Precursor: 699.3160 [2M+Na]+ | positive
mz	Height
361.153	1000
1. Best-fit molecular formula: C20H22N2O3
2. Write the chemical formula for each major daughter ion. 361.153 C20H22N2NaO3+
3. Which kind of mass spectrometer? Bruker timsTOF Pro 2
4. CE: 20 eV
5. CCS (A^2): 261.1
